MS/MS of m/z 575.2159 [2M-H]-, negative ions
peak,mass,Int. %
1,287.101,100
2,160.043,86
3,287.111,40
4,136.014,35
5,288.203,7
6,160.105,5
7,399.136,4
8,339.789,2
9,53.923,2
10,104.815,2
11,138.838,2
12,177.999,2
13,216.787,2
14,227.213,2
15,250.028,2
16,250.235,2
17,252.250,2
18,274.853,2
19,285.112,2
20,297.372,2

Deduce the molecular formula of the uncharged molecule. C15H16N2O4
Ion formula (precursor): C30H31N4O8-
Unsaturation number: 9
What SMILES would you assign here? O=C(O)CC1CN(C(=O)c2cccc3cc[nH]c23)CCO1
Instrument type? Bruker timsTOF Pro 2
CE: stepped 20/40/60 eV
CCS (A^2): 221.0
